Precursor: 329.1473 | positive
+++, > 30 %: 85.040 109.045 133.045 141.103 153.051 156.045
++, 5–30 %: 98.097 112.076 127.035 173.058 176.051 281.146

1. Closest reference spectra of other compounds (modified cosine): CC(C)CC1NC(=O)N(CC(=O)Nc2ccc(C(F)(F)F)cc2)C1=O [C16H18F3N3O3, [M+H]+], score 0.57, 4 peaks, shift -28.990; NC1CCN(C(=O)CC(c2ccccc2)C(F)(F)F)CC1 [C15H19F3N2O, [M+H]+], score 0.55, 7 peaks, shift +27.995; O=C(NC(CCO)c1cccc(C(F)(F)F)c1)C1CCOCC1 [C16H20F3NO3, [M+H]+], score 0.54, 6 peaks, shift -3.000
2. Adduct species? [M+H]+
3. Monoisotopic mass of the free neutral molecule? 328.1399
4. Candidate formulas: C16H19F3N2O2 (+0.5 ppm), C14H24F3O3P (-4.5 ppm), C14H27ClFO3P (+9.1 ppm); 50 CHNOPSFCl formulas within 10 ppm
5. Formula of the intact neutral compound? C16H19F3N2O2
6. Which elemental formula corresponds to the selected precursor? C16H20F3N2O2+
7. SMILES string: CCC(C)C1NC(=O)N(CC(c2ccccc2)C(F)(F)F)C1=O
8. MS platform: Bruker timsTOF Pro 2
9. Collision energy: 40 eV
10. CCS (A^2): 167.5
